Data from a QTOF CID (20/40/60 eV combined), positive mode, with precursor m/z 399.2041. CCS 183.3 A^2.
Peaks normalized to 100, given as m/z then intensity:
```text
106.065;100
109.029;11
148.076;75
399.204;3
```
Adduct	[M+H]+
Formula	C21H26N4O4
Smiles	CC(=O)Nc1ccc(CNC(=O)N2CCC(NC(=O)c3ccoc3C)CC2)cc1
